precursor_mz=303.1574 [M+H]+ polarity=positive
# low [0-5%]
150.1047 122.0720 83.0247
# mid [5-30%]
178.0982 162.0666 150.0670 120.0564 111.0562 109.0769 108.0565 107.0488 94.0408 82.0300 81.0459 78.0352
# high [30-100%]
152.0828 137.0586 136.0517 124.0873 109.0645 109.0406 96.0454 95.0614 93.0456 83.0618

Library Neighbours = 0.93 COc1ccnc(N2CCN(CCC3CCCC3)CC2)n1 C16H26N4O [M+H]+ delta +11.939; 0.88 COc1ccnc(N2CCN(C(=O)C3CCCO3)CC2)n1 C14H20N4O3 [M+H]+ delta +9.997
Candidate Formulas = C8H24Cl2N8 (+0.1 ppm), C14H18N6O2 (+3.3 ppm), C15H23FO5 (-9.4 ppm), C11H19F5N4 (-9.5 ppm), C7H23FN8S2 (+10.0 ppm); 29 CHNOPSFCl formulas within 10 ppm
Formula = C14H18N6O2
Fragments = 152.0828 C7H10N3O+, 136.0517 C6H6N3O+, 124.0873 C6H10N3+, 111.0562 C5H7N2O+, 109.0406 C5H5N2O+, 94.0408 C4H4N3+, 93.0456 C5H5N2+, 83.0618 C4H7N2+
Groups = methoxy, piperazine, pyrimidine
Smiles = n1c(OC)ccnc1N1CCN(c2nccc(OC)n2)CC1
Instrument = Bruker timsTOF Pro 2
Collision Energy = 60 eV
Ccs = 172.6
